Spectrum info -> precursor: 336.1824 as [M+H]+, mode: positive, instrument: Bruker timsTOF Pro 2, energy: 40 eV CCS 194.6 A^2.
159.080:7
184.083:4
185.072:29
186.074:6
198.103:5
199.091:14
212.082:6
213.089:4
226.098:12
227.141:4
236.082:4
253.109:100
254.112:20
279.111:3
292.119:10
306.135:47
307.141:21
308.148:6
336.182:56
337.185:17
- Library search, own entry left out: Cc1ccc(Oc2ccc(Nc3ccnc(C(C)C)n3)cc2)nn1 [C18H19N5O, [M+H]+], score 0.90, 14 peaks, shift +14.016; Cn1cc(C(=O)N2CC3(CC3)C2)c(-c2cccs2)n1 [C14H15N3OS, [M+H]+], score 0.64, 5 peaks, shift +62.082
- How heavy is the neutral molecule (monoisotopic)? 335.1746
- Which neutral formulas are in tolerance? C19H21N5O (+1.5 ppm), C19H29NS2 (+2.9 ppm), C18H26ClN3O (-3.9 ppm); 28 CHNOPSFCl formulas within 10 ppm
- What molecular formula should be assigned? C19H21N5O
- What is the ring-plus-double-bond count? 12
- Compound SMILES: Cc1ccc(Oc2ccc(Nc3ccnc(C(C)CC)n3)cc2)nn1
